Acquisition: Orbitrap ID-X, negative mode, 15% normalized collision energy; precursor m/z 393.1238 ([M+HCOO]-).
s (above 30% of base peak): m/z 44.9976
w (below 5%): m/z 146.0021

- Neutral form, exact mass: 348.1256
- Which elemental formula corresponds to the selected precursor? C17H21N4O5S-
- MolecularFormula: C16H20N4O3S
- Unsaturation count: 9
- Predicted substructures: amide, sulfone, benzene ring
- Propose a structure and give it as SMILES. CCC(C(=O)N1CC(S(=O)(=O)c2nncn2C)C1)c1ccccc1
